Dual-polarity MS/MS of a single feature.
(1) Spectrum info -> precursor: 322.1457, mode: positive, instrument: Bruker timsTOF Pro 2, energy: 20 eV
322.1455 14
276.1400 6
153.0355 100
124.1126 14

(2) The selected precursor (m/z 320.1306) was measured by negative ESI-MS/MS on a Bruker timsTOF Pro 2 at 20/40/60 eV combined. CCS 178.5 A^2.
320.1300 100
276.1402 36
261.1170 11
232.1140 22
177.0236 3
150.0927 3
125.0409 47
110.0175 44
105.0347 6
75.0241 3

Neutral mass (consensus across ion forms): 321.1384 from 322.1457 as [M+H]+, 321.1379 from 320.1306 as [M-H]-
MolecularFormula: C17H20FNO4. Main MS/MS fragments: from the [M-H]- precursor, 276.1402 C16H19FNO2-, 261.1170 C15H16FNO2-, 232.1140 C14H15FNO-, 125.0409 C7H6FO-, 110.0175 C6H3FO-. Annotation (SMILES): COc1ccc(C(=O)N2C(C(=O)O)CC3CCCCC32)cc1F.
